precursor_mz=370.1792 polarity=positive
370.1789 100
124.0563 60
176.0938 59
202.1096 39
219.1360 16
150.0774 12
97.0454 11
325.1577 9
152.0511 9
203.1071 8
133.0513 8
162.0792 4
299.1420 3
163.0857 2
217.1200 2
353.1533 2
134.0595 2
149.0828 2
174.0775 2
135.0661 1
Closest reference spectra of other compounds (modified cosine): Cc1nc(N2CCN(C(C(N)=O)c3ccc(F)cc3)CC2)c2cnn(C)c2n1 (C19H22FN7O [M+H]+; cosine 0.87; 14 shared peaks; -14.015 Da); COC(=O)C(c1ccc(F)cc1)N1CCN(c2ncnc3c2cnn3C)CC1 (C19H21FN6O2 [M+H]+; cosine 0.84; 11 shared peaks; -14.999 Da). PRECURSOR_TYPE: [M+H]+. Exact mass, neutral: 369.1713. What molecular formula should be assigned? C18H20FN7O. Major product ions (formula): 325.1577 C17H18FN6+, 152.0511 C8H7FNO+, 150.0774 C6H8N5+, 124.0563 C7H7FN+, 97.0454 C6H6F+. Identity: 2-(4-fluorophenyl)-2-(4-{1-methyl-1H-pyrazolo[3,4-d]pyrimidin-4-yl}piperazin-1-yl)acetamide. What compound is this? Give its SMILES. Cn1ncc2c(N3CCN(C(C(N)=O)c4ccc(F)cc4)CC3)ncnc21. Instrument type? Bruker timsTOF Pro 2. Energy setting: stepped 20/40/60 eV. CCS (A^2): 183.8.
